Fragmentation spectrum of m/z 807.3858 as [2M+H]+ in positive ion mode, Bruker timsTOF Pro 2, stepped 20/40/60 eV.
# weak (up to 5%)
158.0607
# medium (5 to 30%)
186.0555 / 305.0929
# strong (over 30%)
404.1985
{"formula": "C24H25N3O3", "fragments": "404.1985 C24H26N3O3+; 305.0929 C18H13N2O3+; 186.0555 C11H8NO2+; 158.0607 C10H8NO+", "smiles": "COc1nc(C(=O)Nc2ccc(C(=O)N3CCCCCC3)cc2)cc2ccccc12"}
